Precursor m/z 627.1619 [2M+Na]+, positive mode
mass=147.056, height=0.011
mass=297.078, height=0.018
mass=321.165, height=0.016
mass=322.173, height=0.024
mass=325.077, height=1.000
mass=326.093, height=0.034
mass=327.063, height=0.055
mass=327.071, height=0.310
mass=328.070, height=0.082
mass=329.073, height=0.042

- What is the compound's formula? C13H19ClN2O2S
- Substructure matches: amide; thiophene; aryl chloride
- Suggested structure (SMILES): CC(C)NC(=O)CCNC(=O)CCc1cc(Cl)cs1
- Instrument: Bruker timsTOF Pro 2
- Collision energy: 60 eV
- CCS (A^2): 238.5
